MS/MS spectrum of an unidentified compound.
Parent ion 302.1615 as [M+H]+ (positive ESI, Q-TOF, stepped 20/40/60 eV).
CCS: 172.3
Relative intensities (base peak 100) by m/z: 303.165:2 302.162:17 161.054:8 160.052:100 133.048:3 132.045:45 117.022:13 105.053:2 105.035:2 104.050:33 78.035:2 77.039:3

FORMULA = C15H19N5O2
SMILES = CCN1CCCN(C(=O)c2ccc3c(c2)nnn3C)CC1=O
